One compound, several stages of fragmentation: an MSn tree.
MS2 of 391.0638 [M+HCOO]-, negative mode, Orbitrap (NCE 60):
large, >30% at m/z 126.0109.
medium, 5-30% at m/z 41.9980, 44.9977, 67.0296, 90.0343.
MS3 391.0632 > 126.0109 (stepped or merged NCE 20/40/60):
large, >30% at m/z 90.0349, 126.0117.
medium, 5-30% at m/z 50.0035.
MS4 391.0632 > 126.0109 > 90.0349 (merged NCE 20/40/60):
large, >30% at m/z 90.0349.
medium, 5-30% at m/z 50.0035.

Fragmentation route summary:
C17H16ClN4O3S- -(C11H11N3O3S)-> C6H5ClN- -(ClH)-> C6H4N-
So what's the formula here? C16H15ClN4OS. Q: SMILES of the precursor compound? O=C(NCC(c1ccsc1)n1cccn1)Nc1ccccc1Cl.
